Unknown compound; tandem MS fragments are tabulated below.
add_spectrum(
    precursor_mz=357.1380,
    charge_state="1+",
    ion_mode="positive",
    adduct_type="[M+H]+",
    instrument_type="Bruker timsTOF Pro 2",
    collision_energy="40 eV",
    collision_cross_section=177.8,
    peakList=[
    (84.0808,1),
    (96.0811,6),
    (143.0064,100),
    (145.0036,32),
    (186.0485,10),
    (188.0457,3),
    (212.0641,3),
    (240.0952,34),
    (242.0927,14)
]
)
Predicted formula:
C17H22ClFN2O3
Structure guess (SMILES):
OC(=O)CN(C(C)=O)C1CCCN(Cc2ccc(F)cc2Cl)CC1
